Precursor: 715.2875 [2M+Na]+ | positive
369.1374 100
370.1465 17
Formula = C19H20F2N2O2
Precursor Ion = C38H40F4N4NaO4+
Smiles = O=C(c1ccc(NCc2cc(F)ccc2F)cc1)N1CCC(O)CC1
Instrument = Bruker timsTOF Pro 2
Collision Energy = 40 eV
Ccs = 262.4
